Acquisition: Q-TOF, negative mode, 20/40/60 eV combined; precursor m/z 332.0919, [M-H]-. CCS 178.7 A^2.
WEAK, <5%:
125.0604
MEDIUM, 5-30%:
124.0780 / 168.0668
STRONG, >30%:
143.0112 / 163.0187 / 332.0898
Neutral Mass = 333.0988
Fragments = 168.0668 C8H10NO3-, 143.0112 C7H2F3-
Formula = C15H15F4NO3
Smiles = O=C(NC1CCC(C(=O)O)CC1)c1cccc(C(F)(F)F)c1F
